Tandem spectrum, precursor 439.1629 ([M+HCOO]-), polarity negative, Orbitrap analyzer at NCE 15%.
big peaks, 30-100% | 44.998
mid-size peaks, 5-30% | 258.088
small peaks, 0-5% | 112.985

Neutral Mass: 394.1641
Candidate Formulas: C14H28F2O10 (-0.9 ppm), C21H22N4O4 (+1.5 ppm), C9H22F4N10OS (+3.1 ppm), C23H29Cl2F (+4.2 ppm), C20H33Cl2FS (-4.3 ppm); 60 CHNOPSFCl formulas within 5 ppm
Formula: C21H22N4O4
Smiles: C1C(C(=O)NCc2cc(-c3ccco3)n(C)n2)CC(=O)N1c1cccc(OC)c1
